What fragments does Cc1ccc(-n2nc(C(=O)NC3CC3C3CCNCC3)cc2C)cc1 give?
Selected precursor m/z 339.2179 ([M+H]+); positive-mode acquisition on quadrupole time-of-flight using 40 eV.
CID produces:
m=124.113 i=17 "C8H14N+"
m=156.069 i=7 "C10H8N2+"
m=199.087 i=100 "C12H11N2O+"
m=321.208 i=3 "C20H25N4+"
Ion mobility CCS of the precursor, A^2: 193.8
